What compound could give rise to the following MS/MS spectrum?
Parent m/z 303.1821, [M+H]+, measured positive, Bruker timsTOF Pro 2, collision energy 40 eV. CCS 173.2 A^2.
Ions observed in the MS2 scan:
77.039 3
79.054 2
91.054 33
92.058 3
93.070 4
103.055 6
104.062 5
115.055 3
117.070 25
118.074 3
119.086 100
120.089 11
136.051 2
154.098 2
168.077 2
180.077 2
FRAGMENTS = 119.086 C9H11+, 117.070 C9H9+, 115.055 C9H7+, 104.062 C8H8+, 103.055 C8H7+, 93.070 C7H9+, 91.054 C7H7+, 77.039 C6H5+
FORMULA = C16H22N4O2
SMILES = CCc1ccccc1CNC(=O)Nc1ccn(CCOC)n1
